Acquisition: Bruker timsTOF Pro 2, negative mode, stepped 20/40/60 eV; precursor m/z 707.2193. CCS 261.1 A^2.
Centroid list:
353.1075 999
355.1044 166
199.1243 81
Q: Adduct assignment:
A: [2M-H]-
Q: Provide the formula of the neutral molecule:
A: C20H19ClN2O2
Q: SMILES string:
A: O=C(c1cc(Cl)ccc1O)N1CCC(c2c[nH]c3ccccc23)CC1
